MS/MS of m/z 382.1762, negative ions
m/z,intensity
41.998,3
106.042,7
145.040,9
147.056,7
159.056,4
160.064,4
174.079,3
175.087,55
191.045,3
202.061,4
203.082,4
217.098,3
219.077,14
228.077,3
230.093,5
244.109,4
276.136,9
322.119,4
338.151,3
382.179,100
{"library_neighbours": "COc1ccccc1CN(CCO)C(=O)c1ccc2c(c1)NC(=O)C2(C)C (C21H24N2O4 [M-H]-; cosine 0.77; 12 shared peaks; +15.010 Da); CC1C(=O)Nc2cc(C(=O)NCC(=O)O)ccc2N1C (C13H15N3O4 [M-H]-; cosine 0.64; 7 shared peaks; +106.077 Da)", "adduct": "[M-H]-", "formula": "C21H25N3O4", "smiles": "COc1ccccc1CN(CCO)C(=O)c1ccc2c(c1)NC(=O)C(C)N2C", "instrument": "Orbitrap ID-X", "collision_energy": "stepped or merged NCE 20/45/60"}
